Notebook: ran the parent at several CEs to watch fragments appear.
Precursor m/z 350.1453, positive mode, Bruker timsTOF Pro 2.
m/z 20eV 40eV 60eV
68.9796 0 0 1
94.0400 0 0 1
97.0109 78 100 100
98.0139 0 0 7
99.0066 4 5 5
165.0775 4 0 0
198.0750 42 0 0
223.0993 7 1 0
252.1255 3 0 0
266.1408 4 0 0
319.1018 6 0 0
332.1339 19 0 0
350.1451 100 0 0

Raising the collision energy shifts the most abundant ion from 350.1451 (C16H21FN5OS+) to 97.0109 (C5H5S+).
Adduct: [M+H]+
Peak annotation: 332.1339 C16H19FN5S+; 198.0750 C10H13FNS+; 97.0109 C5H5S+
Give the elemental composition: C16H20FN5OS
Known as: 3-amino-N-{[(2S,4S)-4-fluoro-1-[(thiophen-2-yl)methyl]pyrrolidin-2-yl]methyl}-N-methylpyrazine-2-carboxamide
Suggested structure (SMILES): CN(CC1CC(F)CN1Cc1cccs1)C(=O)c1nccnc1N
